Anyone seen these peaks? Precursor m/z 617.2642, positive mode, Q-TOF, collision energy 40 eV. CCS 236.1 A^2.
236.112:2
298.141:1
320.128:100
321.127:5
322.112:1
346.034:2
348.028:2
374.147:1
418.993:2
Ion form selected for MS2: [2M+Na]+
Which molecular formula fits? C15H20FNO4
